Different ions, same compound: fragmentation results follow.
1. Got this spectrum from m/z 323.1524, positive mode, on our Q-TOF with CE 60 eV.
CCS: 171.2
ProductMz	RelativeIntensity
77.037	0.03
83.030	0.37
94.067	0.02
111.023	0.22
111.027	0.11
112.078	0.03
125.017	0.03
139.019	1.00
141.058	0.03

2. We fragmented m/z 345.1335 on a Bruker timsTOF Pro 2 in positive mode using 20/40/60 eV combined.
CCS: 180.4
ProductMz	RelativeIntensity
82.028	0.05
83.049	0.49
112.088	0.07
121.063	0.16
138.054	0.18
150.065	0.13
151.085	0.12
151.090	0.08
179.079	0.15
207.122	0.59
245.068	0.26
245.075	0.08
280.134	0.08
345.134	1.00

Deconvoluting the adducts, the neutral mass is 322.1451 from 323.1524 as [M+H]+; 322.1443 from 345.1335 as [M+Na]+.
1. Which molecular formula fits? C15H19FN4O3
2. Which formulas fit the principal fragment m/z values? from the [M+Na]+ precursor, 207.122 C8H16N4NaO+, 150.065 C7H8N3O+, 138.054 C7H8NO2+, 112.088 C5H10N3+, 82.028 C4H4NO+
3. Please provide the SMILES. CN(C)Cc1nc(C(C)(C)NC(=O)c2ccc(F)cc2O)no1
